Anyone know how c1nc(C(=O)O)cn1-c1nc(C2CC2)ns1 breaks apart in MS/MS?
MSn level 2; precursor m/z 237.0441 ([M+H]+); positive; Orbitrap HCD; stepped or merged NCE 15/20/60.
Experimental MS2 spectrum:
SMALL PEAKS:
44.979, 68.013, 68.049, 87.001 [C2H3N2S+], 92.024, 93.008 [C4HN2O+], 170.002
MID-SIZE PEAKS:
96.985 [C3HN2S+], 100.021, 120.019
BIG PEAKS:
138.030, 237.044 [C9H9N4O2S+]
